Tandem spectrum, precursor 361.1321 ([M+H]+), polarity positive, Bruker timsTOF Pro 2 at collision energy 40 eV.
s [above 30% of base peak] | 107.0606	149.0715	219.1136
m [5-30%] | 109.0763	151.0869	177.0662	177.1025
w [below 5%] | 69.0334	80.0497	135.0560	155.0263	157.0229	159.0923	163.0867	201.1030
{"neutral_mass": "360.1241", "precursor_ion": "C19H22ClN2O3+", "fragments": "219.1136 C12H15N2O2+, 177.1025 C10H13N2O+, 177.0662 C9H9N2O2+, 155.0263 C8H8ClO+, 151.0869 C8H11N2O+, 149.0715 C8H9N2O+, 109.0763 C6H9N2+, 107.0606 C6H7N2+", "formula": "C19H21ClN2O3", "rdbe": "10", "groups": "amide, benzene ring, aryl chloride", "smiles": "CC(=O)Nc1ccc(NC(=O)CCCOc2ccc(Cl)cc2C)cc1"}
